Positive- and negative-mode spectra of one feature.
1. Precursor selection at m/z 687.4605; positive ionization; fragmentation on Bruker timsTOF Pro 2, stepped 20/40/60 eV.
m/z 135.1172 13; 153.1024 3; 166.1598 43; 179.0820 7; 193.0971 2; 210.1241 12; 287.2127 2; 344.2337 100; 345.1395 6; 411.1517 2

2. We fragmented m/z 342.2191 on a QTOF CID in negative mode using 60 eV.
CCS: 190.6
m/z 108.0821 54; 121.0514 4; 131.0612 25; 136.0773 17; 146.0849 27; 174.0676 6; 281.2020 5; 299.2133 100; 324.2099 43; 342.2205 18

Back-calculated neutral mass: 343.2266 from 687.4605 as [2M+H]+; 343.2264 from 342.2191 as [M-H]-.
- Which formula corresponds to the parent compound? C20H29N3O2
- Formula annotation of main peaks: from the [M-H]- precursor, 324.2099 C20H26N3O-, 299.2133 C19H27N2O-, 146.0849 C9H10N2-, 131.0612 C8H7N2-, 108.0821 C7H10N-
- Structural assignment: CCc1c(C(=O)N(C)C2C3CC4CC(C3)CC2C4)[nH]c(C)c1C(N)=O
